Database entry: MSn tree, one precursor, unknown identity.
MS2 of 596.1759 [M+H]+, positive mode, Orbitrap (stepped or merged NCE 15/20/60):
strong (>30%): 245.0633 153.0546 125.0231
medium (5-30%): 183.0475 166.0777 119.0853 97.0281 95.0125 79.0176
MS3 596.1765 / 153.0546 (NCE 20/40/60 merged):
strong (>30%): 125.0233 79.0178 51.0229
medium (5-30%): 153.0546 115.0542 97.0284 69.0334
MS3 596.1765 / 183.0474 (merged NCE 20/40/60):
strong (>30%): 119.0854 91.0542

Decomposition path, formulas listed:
C31H34NO7S2+, minus C23H25NO4S2 gives C8H9O3+
C31H34NO7S2+, minus C22H23NO5S gives C9H11O2S+
Formula: C31H33NO7S2
Smiles: CCOC(=O)c1ccc(CN(Cc2ccc(-c3cccc(S(C)(=O)=O)c3)cc2)S(=O)(=O)c2c(C)cc(C)cc2C)o1
